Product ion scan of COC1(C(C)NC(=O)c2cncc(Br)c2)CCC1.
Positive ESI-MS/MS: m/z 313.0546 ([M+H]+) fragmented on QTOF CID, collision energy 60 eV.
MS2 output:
237.974	16
208.971	12
200.966	22
185.955	9
183.939	14
173.071	6
157.960	52
156.953	40
155.945	100
145.076	8
131.061	19
130.064	7
104.050	6
79.042	51
78.035	20
76.019	13
